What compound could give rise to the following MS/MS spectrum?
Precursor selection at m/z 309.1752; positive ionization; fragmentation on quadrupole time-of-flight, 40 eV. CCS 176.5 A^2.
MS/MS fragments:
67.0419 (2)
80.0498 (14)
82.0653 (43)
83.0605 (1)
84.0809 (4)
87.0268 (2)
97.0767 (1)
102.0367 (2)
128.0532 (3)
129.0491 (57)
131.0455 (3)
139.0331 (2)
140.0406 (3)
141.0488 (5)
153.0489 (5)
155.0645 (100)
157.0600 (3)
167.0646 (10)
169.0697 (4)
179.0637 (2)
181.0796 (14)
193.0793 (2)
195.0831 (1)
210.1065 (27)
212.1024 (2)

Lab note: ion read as [M+H]+, so M = 309.1752 - 1.0073 = 308.1679 Da.
At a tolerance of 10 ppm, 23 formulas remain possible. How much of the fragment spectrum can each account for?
C15H24N4OS +2.7 ppm, 98%
C13H26FN2O3P +4.6 ppm, 96%
C12H22F2N4O3 +6.3 ppm, 79%
C8H21FN10S +7.7 ppm, 96%
Fragment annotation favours C15H24N4OS, with a +2.7 ppm error and RDBE of 6.
Interpreting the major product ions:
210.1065 C10H16N3S+, loss of C5H9NO
181.0796 C9H13N2S+, loss of C6H12N2O
167.0646 C8H11N2S+, loss of C7H14N2O
155.0645 C7H11N2S+, loss of C8H14N2O
153.0489 C7H9N2S+, loss of C8H16N2O
141.0488 C6H9N2S+, loss of C9H16N2O
129.0491 C5H9N2S+, loss of C10H16N2O
82.0653 C5H8N+, loss of C10H17N3OS
80.0498 C5H6N+, loss of C10H19N3OS
Answer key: 2-[4-(5-ethyl-1,3-thiazol-2-yl)piperazin-1-yl]-1-(pyrrolidin-1-yl)ethan-1-one (C15H24N4OS); SMILES CCc1cnc(N2CCN(CC(=O)N3CCCC3)CC2)s1
